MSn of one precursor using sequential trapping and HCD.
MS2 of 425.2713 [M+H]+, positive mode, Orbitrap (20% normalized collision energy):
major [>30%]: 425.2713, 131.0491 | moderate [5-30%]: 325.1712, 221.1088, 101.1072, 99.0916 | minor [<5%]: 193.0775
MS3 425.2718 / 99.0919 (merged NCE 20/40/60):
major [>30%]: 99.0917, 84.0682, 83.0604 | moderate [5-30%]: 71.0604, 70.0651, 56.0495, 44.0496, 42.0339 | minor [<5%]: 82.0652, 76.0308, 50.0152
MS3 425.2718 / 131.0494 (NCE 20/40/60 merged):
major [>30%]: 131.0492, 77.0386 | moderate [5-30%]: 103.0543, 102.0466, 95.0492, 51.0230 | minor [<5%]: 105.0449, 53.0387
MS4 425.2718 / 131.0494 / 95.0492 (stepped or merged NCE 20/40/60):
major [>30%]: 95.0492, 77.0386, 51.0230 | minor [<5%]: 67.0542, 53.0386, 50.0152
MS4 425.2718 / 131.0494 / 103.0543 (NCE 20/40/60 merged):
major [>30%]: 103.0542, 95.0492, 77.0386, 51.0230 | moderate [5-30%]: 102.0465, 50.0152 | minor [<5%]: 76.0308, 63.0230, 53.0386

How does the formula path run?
C25H34FN4O+, minus C20H23FN2O gives C5H11N2+
C25H34FN4O+, minus C16H27FN4 gives C9H7O+, minus C3 gives C6H7O+
C25H34FN4O+, minus C16H27FN4 gives C9H7O+, minus CO gives C8H7+
1. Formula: C25H33FN4O
2. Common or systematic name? Camicinal
3. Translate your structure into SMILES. CC1CN(Cc2ccc(CC(=O)N3CCC(Nc4cccc(F)c4)CC3)cc2)CCN1
